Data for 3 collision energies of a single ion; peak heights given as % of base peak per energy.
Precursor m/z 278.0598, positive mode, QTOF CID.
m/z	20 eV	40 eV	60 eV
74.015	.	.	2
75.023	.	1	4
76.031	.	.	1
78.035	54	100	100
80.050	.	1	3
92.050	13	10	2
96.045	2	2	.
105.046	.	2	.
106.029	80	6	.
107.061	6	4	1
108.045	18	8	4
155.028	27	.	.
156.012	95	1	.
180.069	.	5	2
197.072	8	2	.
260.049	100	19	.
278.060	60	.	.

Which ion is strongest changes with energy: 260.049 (C12H10N3O2S+) at the low end, 78.035 (C5H4N+) at the high end.
- PRECURSOR_TYPE: [M+H]+
- Peak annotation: 260.049 C12H10N3O2S+; 156.012 C6H6NO2S+; 155.028 C6H7N2OS+; 108.045 C6H6NO+; 106.029 C6H4NO+; 92.050 C6H6N+; 78.035 C5H4N+
- What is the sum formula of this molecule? C12H11N3O3S
- Which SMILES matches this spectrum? NS(=O)(=O)c1ccc(NC(=O)c2ccccn2)cc1
